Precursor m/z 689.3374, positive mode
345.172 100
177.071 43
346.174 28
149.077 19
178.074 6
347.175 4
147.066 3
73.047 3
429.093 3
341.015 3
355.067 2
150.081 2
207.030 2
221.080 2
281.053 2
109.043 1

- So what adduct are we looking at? [2M+H]+
- Give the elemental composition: C18H21FN4O2
- Ring/double-bond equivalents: 10
- SMILES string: O=C(N1CCCC(c2nc(=O)[nH][nH]2)C1)C1(Cc2ccccc2F)CC1
- Instrument: Bruker timsTOF Pro 2
- Energy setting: stepped 20/40/60 eV
- Collision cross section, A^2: 240.3
